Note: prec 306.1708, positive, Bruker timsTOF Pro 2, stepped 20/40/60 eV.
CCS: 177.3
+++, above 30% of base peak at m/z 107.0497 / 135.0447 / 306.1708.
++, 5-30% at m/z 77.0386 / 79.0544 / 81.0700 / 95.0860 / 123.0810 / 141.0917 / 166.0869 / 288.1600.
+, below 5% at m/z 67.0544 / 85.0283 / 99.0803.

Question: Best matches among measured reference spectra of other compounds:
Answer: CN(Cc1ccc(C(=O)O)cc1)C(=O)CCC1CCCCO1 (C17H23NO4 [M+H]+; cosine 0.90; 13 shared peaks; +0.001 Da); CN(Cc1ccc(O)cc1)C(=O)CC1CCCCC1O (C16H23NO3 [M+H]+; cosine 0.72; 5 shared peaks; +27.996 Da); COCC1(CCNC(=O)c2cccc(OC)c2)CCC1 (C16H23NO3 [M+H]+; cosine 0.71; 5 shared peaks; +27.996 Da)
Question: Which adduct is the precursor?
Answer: [M+H]+
Question: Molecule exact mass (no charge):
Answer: 305.1627
Question: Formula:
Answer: C17H23NO4
Question: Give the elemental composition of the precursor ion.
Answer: C17H24NO4+
Question: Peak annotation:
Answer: 141.0917 C8H13O2+; 135.0447 C8H7O2+; 107.0497 C7H7O+
Question: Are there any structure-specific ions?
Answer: 77.0386 = phenyl
Question: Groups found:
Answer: carboxylic acid; amide; benzene ring
Question: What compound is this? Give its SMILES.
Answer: CC1CCC(CCC(=O)N(C)Cc2ccc(C(=O)O)cc2)O1
